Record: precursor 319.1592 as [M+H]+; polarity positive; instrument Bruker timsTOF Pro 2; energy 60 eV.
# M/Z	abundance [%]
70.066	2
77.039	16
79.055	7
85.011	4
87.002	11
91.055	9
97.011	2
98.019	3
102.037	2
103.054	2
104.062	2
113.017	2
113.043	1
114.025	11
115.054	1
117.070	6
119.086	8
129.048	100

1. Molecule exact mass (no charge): 318.1514
2. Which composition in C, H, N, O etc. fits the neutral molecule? C16H22N4OS
3. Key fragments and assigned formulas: 129.048 C5H9N2S+; 87.002 C2H3N2S+; 77.039 C6H5+
4. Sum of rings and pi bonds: 8
5. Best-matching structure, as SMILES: Cc1ccccc1CCNC(=O)NCc1nnc(C(C)C)s1
